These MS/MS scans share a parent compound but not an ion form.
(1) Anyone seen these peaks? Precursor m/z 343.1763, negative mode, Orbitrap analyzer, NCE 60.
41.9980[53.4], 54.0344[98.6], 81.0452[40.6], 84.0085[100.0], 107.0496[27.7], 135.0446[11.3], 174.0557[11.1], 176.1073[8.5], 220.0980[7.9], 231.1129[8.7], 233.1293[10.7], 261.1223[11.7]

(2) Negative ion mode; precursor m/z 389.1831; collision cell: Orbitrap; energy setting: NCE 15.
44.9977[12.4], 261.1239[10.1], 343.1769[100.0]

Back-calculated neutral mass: 344.1836 from 343.1763 as [M-H]-, 344.1849 from 389.1831 as [M+HCOO]-.
Chemical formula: C18H24N4O3
Key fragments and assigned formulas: from the [M+HCOO]- precursor, 343.1769 C18H23N4O3-, 261.1239 C14H17N2O3-
Proposed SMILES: Cc1cc(C(=O)NCC(O)c2ccnn2C)ccc1N1CCOCC1
